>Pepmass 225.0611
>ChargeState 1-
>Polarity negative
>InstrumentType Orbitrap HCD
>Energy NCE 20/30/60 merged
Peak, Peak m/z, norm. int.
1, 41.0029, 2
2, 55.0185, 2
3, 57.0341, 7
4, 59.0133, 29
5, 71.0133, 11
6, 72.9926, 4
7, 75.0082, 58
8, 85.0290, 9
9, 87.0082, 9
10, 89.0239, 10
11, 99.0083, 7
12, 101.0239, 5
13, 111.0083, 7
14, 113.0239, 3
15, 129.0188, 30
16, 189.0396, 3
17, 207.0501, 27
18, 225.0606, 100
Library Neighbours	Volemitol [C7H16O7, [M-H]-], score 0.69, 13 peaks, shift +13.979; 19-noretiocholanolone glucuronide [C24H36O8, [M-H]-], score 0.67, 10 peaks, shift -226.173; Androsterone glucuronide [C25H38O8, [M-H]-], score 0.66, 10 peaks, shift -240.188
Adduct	[M-H]-
Candidate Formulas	C8H13ClF2N2O (-0.3 ppm), C7H13F2N2O2P (+0.5 ppm), C7H14O8 (-2.2 ppm), C8H15FO4S (+3.8 ppm), C11H12ClFN2 (+4.7 ppm); 8 CHNOPSFCl formulas within 5 ppm
Formula	C7H14O8
Diagnostic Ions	59.0133 = acetate or sugar cross-ring ion
Smiles	O=C(O)C(O)C(O)C(O)C(O)C(O)CO
Name	Glucoheptonic acid
